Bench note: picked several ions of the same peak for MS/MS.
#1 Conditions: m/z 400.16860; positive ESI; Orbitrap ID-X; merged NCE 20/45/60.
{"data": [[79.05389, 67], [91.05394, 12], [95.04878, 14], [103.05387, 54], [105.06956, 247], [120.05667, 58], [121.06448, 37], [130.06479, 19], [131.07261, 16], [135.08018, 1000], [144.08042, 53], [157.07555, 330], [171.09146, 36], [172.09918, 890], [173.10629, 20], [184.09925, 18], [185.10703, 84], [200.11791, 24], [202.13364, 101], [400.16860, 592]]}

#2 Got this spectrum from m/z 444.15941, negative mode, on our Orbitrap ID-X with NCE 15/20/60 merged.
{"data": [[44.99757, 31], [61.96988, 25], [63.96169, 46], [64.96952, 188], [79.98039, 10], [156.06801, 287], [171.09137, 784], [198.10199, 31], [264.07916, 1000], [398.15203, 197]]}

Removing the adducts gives 399.1613 from 400.16860 as [M+H]+; 399.1612 from 444.15941 as [M+HCOO]-.
- Formula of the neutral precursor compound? C21H25N3O3S
- Formula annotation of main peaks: from the [M+H]+ precursor, 202.13364 C12H16N3+, 172.09918 C11H12N2+, 157.07555 C10H9N2+, 135.08018 C9H11O+, 105.06956 C8H9+
- Structure, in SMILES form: c1cc(CCS(=O)(=O)NCCc2ccc(-c3ccnn3C)cc2)ccc1OC
